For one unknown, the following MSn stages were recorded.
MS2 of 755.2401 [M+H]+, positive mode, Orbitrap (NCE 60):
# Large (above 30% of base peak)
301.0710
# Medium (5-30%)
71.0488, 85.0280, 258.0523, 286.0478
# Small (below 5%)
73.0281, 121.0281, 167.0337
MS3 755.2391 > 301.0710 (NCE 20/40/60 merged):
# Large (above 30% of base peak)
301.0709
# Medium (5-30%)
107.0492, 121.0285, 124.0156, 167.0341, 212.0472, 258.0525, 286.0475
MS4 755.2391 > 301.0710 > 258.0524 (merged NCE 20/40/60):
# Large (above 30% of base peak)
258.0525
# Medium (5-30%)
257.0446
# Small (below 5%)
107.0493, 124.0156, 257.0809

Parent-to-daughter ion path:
C34H43O19+ -(C18H30O13)-> C16H13O6+ -(C2H3O)-> C14H10O5+
{"formula": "C34H42O19", "class": "Flavonoid glycosides", "np_class": "Shikimates and Phenylpropanoids > Flavonoids > Flavonols", "name": "Catharticin", "smiles": "COc1cc(O)c2c(=O)c(OC3OC(COC4OC(C)C(O)C(OC5OC(C)C(O)C(O)C5O)C4O)C(O)C(O)C3O)c(-c3ccc(O)cc3)oc2c1"}
